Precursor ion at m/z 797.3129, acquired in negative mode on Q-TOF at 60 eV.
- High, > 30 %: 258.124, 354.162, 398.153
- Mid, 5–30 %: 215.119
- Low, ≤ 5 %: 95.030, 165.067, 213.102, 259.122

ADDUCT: [2M-H]-
NEUTRAL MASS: 399.1594
PRECURSOR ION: C42H43F2N6O8-
FRAGMENTS: 354.162 C20H21FN3O2-; 258.124 C14H16N3O2-; 215.119 C13H15N2O-; 95.030 C6H4F-
FORMULA: C21H22FN3O4
RDBE: 12
GROUPS: carboxylic acid, amide, tertiary amine, benzene ring, piperidine, aryl fluoride
SMILES: O=C(CN1CCC(NC(=O)c2ccc(C(=O)O)cc2F)CC1)Nc1ccccc1
